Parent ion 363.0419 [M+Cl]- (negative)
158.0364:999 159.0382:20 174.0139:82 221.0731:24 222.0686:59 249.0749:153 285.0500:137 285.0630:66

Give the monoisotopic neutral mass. 328.0727. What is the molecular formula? C16H13ClN4O2. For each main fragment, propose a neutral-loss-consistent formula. 158.0364 C8H4N3O-. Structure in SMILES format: CC(=O)Nc1ccc(Cl)c(C(=O)Nc2ccc3c[nH]nc3c2)c1. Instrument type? Bruker timsTOF Pro 2. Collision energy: 40 eV. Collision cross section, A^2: 177.2.
